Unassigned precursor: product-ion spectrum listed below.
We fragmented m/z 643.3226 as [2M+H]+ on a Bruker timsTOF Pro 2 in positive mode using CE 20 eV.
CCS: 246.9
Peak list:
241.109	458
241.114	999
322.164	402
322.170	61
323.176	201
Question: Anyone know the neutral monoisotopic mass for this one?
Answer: 321.1590
Question: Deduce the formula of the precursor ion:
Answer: C36H39N10O2+
Question: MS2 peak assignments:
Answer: 322.164 C18H20N5O+; 241.109 C13H13N4O+
Question: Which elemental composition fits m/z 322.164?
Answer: C18H20N5O+
Question: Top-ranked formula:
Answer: C18H19N5O
Question: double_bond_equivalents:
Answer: 12
Question: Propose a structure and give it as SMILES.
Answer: Cn1cccc1C1CCCN1C(=O)c1ccc(-c2ncn[nH]2)cc1
